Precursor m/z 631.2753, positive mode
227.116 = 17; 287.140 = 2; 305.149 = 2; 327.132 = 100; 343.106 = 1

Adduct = [2M+Na]+
Formula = C16H20N2O4
Precursor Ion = C32H40N4NaO8+
Fragments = 327.132 C16H20N2NaO4+, 227.116 C12H16N2NaO+
Smiles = c1(N2CCCC(N(C)C(=O)CCC(=O)O)C2=O)ccccc1
Instrument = Bruker timsTOF Pro 2
Collision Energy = 40 eV
Ccs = 229.8
